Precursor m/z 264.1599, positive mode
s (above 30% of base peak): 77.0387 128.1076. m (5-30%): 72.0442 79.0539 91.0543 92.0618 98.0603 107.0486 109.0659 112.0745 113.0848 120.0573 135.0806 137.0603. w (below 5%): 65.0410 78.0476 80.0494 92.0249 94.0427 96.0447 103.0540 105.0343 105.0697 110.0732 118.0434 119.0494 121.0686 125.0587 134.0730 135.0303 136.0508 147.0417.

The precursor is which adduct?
[M+H]+
Candidate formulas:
C8H21N7OS (-0.8 ppm), C15H21NO3 (+1.8 ppm), C12H22FNO4 (-2.5 ppm), C13H23F2NS (+2.6 ppm), C10H22ClN5O (+5.1 ppm); 8 CHNOPSFCl formulas within 10 ppm
Best-fit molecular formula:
C15H21NO3
Product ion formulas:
128.1076 C7H14NO+; 91.0543 C7H7+; 77.0387 C6H5+
Motif-indicating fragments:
107.0486 = hydroxybenzyl; 91.0543 = benzyl/tropylium; 77.0387 = phenyl
Annotated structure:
COc1ccc2c(c1)OCCN(C(=O)C(C)(C)C)C2
Instrument:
Bruker timsTOF Pro 2
Which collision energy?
60 eV
Collision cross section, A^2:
156.6
